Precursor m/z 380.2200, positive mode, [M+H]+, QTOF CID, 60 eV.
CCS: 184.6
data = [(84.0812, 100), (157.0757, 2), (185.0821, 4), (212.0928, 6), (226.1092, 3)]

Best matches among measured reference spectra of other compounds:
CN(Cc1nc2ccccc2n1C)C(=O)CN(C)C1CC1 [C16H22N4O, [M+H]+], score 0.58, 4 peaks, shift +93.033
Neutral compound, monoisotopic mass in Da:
379.2121
Formulas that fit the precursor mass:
C17H34NO6P (+0.9 ppm), C20H25N7O (+1.8 ppm), C19H30ClN5O (-3.1 ppm), C17H29N7OS (-7.1 ppm), C21H30FNO4 (-8.3 ppm); 43 CHNOPSFCl formulas within 10 ppm
So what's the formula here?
C20H25N7O
Detected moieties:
amide, tertiary amine, benzene ring, piperazine, pyrrolidine
Inferred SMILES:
Cc1nnc2c3ccccc3c(N3CCN(C(=O)CN4CCCC4)CC3)nn12
